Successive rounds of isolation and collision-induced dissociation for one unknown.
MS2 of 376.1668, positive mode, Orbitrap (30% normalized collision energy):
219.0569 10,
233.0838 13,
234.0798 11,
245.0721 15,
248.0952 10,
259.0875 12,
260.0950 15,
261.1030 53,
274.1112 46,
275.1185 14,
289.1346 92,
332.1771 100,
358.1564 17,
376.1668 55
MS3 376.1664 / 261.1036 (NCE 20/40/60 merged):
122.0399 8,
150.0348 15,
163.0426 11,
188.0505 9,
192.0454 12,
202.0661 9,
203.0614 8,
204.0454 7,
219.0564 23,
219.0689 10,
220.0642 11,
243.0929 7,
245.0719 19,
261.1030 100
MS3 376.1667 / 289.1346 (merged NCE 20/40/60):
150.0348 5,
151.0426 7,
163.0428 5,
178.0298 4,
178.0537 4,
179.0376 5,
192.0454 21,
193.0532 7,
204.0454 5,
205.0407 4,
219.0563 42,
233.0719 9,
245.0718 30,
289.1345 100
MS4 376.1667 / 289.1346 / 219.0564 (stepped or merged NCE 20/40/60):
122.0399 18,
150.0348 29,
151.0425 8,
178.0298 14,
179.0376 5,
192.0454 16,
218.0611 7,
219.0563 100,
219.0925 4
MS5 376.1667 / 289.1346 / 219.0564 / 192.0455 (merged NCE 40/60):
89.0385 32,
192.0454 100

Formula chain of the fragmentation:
C19H23FN3O4+, minus C5H9NO2 gives C14H14FN2O2+
C19H23FN3O4+, minus C3H5NO2 gives C16H18FN2O2+, minus C5H10 gives C11H8FN2O2+, minus CHN gives C10H7FNO2+
adduct: [M+H]+
formula: C19H22FN3O4
class: Quinoline carboxylic acids
name: Gatifloxacin
smiles: COc1c(N2CCNC(C)C2)c(F)cc2c(=O)c(C(=O)O)cn(C3CC3)c12
